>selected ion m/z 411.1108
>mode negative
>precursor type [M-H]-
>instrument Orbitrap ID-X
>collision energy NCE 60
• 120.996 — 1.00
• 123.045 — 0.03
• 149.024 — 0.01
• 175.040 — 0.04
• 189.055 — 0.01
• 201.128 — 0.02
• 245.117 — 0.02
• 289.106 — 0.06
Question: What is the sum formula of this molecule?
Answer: C19H24O8S
Question: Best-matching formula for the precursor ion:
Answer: C19H23O8S-
Question: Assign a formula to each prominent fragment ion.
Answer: 289.106 C16H17O5-, 120.996 C3H5O3S-
Question: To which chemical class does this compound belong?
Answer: Phenylpropanoids and polyketides > Macrolides and analogues
Question: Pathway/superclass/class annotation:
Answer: Polyketides > Macrolides > Zearalenones
Question: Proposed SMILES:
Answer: CC1CCCC(SCC(O)C(=O)O)CC(=O)c2c(O)cc(O)cc2CC(=O)O1
Question: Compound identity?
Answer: Sumalarin C
Question: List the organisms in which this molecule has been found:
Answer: Penicillium sumatraense
